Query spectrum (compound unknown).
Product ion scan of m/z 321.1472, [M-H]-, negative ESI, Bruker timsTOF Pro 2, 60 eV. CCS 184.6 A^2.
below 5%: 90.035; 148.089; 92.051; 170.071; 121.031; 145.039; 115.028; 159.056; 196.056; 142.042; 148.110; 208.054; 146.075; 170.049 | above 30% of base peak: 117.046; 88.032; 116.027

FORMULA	C17H18N6O
SMILES	CCNc1cc2c(nn1)CCN(C(=O)c1n[nH]c3ccccc13)C2
NAME	N-ethyl-6-(1H-indazole-3-carbonyl)-5H,6H,7H,8H-pyrido[4,3-c]pyridazin-3-amine
